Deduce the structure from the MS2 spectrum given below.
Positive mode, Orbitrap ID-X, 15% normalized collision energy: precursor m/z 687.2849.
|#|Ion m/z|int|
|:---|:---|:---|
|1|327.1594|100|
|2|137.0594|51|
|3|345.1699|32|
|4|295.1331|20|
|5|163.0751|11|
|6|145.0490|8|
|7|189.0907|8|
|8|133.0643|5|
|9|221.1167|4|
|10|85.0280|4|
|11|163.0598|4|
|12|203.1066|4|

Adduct [M+H]+ -> M = 687.2849 - 1.0073 = 686.2776 Da
501 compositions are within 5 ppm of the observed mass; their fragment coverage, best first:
C35H36F2N8O5 -0.1 ppm, 100%
C38H48Cl2O7 -0.1 ppm, 100%
C37H48ClO8P +0.1 ppm, 100%
C32H46O16 -1.4 ppm, 100%
Fragment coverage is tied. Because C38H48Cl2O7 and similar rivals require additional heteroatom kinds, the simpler C32H46O16 is chosen (-1.4 ppm; RDBE 10).
With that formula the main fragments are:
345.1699 C20H25O5+, loss of C12H22O11
327.1594 C20H23O4+, loss of C12H24O12
295.1331 C19H19O3+, loss of C13H28O13
163.0751 C10H11O2+, loss of C22H36O14
137.0594 C8H9O2+, loss of C24H38O14
Each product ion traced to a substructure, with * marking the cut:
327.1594 *CC(Cc1ccc(O)c(OC)c1)C(C*)Cc1ccc(O)c(OC)c1
Compound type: Lignan glycosides
Best-documented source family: Linaceae
So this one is Secoisolariciresinol diglucoside, C32H46O16, with SMILES COc1cc(CC(COC2OC(CO)C(O)C(O)C2O)C(COC2OC(CO)C(O)C(O)C2O)Cc2ccc(O)c(OC)c2)ccc1O.
Stereochemistry: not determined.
